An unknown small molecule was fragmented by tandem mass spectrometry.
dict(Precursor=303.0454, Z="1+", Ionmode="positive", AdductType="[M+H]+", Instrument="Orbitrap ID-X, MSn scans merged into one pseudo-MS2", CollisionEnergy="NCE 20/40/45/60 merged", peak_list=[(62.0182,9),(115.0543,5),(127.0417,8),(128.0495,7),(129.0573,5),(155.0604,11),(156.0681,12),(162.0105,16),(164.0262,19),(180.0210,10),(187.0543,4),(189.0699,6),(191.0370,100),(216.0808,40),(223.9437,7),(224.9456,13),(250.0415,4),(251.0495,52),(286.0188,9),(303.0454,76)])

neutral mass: 302.0378
precursor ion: C16H13Cl2N2+
fragments: 286.0188 C16H10Cl2N+, 251.0495 C16H10ClN+, 216.0808 C16H10N+, 191.0370 C10H8ClN2+, 164.0262 C9H7ClN+, 162.0105 C9H5ClN+, 156.0681 C10H8N2+, 155.0604 C10H7N2+
neutral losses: H3N (ammonia) to 286.0188
formula: C16H12Cl2N2
rdbe: 11
groups: benzene ring, pyridine, aryl chloride
smiles: c1c(Cl)ccc2cc(Cc3ccc(Cl)cc3)c(N)nc12
